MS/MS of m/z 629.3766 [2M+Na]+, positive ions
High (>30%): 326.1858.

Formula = C17H25N3O2
Precursor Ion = C34H50N6NaO4+
Instrument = Bruker timsTOF Pro 2
Collision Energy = 20 eV
Ccs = 243.2
